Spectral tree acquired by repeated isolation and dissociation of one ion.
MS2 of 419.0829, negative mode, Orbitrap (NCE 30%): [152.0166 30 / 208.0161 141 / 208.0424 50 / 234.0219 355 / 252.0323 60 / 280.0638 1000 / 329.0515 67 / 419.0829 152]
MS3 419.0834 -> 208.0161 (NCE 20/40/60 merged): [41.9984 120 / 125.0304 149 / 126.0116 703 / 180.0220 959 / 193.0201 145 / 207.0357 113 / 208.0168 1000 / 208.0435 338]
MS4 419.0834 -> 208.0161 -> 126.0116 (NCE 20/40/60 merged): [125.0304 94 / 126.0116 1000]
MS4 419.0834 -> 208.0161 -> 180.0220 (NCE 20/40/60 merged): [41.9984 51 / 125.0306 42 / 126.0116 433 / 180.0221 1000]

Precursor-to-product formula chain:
C20H20ClN2O4S- -(C10H13NO2S)-> C10H7ClNO2- -(C4H2O2)-> C6H5ClN-
C20H20ClN2O4S- -(C10H13NO2S)-> C10H7ClNO2- -(CO)-> C9H7ClNO-
ADDUCT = [M-H]-
FORMULA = C20H21ClN2O4S
SMILES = CCOC(=O)c1c(NC(=O)C2CC(=O)N(c3ccc(Cl)cc3)C2)sc(C)c1C
